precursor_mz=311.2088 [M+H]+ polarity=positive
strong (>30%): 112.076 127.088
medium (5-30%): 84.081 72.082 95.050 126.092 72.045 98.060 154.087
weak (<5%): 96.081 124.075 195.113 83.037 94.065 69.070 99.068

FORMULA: C15H26N4O3
SMILES: CC1C(=O)N(CCN(C)C)CN1C(=O)C1(C)CCC(=O)NC1
INSTRUMENT: Bruker timsTOF Pro 2
COLLISION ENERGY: 60 eV
